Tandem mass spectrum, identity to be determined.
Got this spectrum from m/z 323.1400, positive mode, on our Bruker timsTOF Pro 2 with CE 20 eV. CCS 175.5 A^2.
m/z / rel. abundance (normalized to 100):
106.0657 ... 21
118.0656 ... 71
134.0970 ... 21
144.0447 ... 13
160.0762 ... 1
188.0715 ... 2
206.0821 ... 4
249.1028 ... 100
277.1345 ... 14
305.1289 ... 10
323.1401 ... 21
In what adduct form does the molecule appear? [M+H]+
Candidate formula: C19H18N2O3
Any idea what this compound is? 3-[4-(1H-indole-2-amido)phenyl]-2-methylpropanoic acid
Structure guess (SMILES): CC(Cc1ccc(NC(=O)c2cc3ccccc3[nH]2)cc1)C(=O)O
